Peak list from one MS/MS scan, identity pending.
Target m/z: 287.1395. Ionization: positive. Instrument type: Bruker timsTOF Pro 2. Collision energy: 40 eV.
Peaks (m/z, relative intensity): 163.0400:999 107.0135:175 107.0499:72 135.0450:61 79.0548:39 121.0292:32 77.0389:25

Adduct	[M+H]+
Precursor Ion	C16H19N2O3+
Formula	C16H18N2O3
Rdbe	9
Groups	amide; nitrile; benzene ring
Smiles	c12c(cccc1C(=O)N(CCC#N)CC1CC1)OCCO2
